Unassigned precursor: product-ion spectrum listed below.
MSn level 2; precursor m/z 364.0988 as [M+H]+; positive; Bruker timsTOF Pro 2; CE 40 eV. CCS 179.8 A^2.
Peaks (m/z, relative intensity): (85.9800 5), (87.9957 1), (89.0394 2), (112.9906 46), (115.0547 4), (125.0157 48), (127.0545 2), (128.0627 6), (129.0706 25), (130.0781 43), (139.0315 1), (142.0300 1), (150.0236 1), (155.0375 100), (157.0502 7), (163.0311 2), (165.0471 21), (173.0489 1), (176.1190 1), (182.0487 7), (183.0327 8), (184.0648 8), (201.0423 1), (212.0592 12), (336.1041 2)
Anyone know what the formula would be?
C18H19Cl2N3O
Inferred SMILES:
c1(Cl)ccccc1CC1CN(C(=O)c2nc(C(C)C)ncc2Cl)C1
